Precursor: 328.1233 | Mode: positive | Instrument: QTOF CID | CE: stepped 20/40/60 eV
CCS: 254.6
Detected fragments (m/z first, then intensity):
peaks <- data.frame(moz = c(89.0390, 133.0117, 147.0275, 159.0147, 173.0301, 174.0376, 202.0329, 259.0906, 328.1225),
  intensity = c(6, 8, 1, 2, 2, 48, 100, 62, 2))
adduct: [M+H]+
formula: C16H17N5OS
smiles: Cc1nc(-c2ccc(C(=O)NCCCn3cncn3)cc2)cs1
